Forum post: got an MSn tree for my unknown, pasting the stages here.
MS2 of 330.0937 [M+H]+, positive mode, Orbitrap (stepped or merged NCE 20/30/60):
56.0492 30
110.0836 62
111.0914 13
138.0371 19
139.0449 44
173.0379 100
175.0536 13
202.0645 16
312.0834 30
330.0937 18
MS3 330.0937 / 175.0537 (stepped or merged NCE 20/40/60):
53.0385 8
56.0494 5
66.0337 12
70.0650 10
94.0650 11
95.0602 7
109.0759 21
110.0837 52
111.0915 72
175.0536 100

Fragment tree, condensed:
C13H20N3O3S2+, minus C7H9NOS gives C6H11N2O2S+
Give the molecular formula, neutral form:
C13H19N3O3S2
Resolved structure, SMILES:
C(C)(O)(CNS(=O)(=O)c1c(C)nn(C)c1C)c1cccs1
